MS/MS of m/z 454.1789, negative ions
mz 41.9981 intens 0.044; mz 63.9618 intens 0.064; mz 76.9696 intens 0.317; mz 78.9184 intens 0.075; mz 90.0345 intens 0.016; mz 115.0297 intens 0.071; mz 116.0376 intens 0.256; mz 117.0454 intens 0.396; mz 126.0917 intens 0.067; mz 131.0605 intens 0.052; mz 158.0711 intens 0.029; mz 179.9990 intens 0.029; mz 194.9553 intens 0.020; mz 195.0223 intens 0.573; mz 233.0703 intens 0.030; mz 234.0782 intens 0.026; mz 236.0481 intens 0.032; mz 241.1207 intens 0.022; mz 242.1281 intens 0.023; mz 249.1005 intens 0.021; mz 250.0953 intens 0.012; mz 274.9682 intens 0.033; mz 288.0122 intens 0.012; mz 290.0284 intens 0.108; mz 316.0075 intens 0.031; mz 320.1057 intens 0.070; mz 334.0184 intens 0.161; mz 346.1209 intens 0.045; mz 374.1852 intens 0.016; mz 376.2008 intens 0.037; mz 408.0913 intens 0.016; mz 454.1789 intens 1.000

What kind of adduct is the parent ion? [M-H]-. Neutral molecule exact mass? 455.1879. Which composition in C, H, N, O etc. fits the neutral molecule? C24H29N3O4S. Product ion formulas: 195.0223 C8H7N2O2S-, 117.0454 C7H5N2-, 76.9696 CHO2S-. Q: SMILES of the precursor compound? COc1ccc(C2CC(c3cccc(NS(C)(=O)=O)c3)=NN2C(=O)C2CCCCC2)cc1. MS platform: Orbitrap ID-X, MSn scans merged into one pseudo-MS2. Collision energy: NCE 20/40/60 merged.
